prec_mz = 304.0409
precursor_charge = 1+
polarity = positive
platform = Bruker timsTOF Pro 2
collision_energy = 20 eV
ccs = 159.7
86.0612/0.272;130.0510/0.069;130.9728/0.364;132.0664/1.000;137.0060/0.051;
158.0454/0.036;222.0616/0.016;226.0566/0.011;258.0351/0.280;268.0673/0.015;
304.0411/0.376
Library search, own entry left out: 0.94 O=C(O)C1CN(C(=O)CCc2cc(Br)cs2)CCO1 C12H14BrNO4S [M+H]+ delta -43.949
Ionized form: [M+H]+
What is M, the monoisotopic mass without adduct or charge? 303.0332
Based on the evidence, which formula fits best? C12H14ClNO4S
For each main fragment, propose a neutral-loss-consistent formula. 258.0351 C11H13ClNO2S+, 158.0454 C6H8NO4+, 137.0060 C7H5OS+, 132.0664 C5H10NO3+, 130.9728 C5H4ClS+, 130.0510 C5H8NO3+, 86.0612 C4H8NO+
Total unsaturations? 6
What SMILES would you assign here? O=C(O)C1CN(C(=O)CCc2ccc(Cl)s2)CCO1
